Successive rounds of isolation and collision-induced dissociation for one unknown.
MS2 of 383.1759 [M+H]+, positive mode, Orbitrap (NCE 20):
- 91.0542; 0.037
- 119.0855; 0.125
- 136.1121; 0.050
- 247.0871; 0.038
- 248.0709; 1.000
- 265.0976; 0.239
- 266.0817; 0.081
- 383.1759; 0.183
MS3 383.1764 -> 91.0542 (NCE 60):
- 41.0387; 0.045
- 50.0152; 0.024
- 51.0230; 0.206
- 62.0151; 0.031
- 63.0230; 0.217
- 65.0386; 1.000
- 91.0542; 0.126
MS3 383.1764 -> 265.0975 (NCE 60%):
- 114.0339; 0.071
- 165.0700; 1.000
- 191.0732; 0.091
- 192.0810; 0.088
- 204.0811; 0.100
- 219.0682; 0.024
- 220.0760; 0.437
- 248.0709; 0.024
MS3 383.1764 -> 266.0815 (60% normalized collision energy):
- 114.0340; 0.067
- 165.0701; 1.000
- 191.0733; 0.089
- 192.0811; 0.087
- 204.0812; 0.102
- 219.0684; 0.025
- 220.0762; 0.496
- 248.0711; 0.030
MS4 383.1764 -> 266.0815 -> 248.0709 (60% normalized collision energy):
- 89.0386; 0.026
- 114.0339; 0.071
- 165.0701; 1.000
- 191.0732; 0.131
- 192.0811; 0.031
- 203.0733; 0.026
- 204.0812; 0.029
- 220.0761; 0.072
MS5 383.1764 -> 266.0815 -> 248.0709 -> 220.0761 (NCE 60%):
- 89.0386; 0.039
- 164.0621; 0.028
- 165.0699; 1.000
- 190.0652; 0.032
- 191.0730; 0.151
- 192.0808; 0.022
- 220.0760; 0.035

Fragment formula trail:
C25H23N2O2+ -(C18H16N2O2)-> C7H7+
C25H23N2O2+ -(C9H10)-> C16H13N2O2+
formula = C25H22N2O2
smiles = c1ccccc1C(CC)NC(=O)c1c(O)c(-c2ccccc2)nc2ccccc12
